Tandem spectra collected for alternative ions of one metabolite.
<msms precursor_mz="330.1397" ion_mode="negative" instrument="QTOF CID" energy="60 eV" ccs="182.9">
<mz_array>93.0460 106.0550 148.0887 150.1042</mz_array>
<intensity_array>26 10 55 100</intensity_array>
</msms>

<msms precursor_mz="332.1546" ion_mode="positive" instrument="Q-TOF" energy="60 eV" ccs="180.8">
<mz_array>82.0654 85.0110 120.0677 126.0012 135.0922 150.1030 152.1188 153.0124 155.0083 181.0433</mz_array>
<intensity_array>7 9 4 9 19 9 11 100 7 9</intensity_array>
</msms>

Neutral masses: 331.1470 from 330.1397 as [M-H]-, 331.1473 from 332.1546 as [M+H]+.
{"formula": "C16H21N5OS", "fragments": "from the [M-H]- precursor, 150.1042 C8H12N3-; 148.0887 C8H10N3-; 106.0550 C6H6N2-; 93.0460 C5H5N2-", "smiles": "O=C(Nc1nc(C2CCC2)cs1)N1CCC(c2ncc[nH]2)CC1"}
